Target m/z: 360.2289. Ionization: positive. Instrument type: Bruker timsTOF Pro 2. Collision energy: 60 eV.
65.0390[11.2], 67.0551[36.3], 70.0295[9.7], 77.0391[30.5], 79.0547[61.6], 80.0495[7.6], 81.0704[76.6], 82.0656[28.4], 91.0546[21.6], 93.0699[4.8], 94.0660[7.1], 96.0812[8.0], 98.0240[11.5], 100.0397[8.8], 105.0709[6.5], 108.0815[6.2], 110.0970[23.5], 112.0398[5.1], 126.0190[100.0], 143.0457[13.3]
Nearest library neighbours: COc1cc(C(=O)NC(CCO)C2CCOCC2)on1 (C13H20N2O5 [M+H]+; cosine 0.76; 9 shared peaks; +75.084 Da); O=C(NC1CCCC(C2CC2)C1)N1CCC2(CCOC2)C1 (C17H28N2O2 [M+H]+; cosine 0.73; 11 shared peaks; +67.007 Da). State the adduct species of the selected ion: [M+H]+. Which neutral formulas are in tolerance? C17H30FN3O4 (-1.1 ppm), C20H29N3O3 (+2.0 ppm), C13H26FN9O2 (+6.3 ppm), C17H33N3O3S (-7.3 ppm), C17H31ClFN5 (-10.0 ppm); 28 CHNOPSFCl formulas within 10 ppm. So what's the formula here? C20H29N3O3. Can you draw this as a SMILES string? COc1cc(C(=O)N2C3CCC2CN(CC2CC4(CCC4)C2)CC3)on1.
